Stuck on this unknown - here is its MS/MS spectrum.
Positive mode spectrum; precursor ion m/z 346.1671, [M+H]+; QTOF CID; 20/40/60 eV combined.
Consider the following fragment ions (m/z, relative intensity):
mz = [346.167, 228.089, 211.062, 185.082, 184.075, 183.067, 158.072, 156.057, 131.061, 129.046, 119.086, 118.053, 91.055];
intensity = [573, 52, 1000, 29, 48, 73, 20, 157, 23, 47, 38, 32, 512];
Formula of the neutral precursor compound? C20H19N5O. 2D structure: CC(CNC(=O)c1ccc(-n2ncc(C#N)c2N)cc1)c1ccccc1.
